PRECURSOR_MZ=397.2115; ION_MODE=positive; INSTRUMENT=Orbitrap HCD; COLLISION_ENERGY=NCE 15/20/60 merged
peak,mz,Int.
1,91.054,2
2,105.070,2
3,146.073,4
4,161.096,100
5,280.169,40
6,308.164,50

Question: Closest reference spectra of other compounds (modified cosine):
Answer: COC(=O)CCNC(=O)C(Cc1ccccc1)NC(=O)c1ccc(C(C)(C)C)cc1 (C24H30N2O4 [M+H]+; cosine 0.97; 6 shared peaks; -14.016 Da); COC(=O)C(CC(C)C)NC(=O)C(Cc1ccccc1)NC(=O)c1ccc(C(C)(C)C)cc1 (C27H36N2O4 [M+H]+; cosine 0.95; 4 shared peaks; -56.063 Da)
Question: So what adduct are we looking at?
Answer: [M+H]+
Question: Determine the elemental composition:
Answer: C23H28N2O4
Question: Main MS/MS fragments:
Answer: 308.164 C20H22NO2+; 280.169 C19H22NO+; 161.096 C11H13O+
Question: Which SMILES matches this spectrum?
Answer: N(CC(=O)OC)C(=O)C(Cc1ccccc1)NC(=O)c1ccc(C(C)(C)C)cc1
